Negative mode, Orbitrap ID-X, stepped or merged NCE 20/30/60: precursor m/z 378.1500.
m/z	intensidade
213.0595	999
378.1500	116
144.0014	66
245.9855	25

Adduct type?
[M-H]-
Mass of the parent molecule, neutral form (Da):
379.1575
Proposed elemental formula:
C18H23ClFN5O
Major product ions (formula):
213.0595 C10H11ClFN2-
Report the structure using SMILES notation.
CC(C)Cn1cc(NC(=O)N2CCN(c3ccc(F)cc3Cl)CC2)cn1
